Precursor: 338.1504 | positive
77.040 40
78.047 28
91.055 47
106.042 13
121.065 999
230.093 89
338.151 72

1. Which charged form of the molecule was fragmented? [M+H]+
2. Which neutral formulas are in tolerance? C19H19N3O3 (+1.4 ppm), C11H20F5N3O3 (+1.9 ppm), C17H16FN7 (-5.9 ppm); 50 CHNOPSFCl formulas within 10 ppm
3. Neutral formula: C19H19N3O3
4. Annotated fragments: 230.093 C12H12N3O2+, 121.065 C8H9O+, 91.055 C7H7+, 77.040 C6H5+
5. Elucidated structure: COc1ccc(CNc2nccn(-c3ccc(OC)cc3)c2=O)cc1
6. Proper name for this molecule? 1-(4-methoxyphenyl)-3-{[(4-methoxyphenyl)methyl]amino}-1,2-dihydropyrazin-2-one
7. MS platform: Bruker timsTOF Pro 2
8. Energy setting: stepped 20/40/60 eV
9. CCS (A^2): 184.9
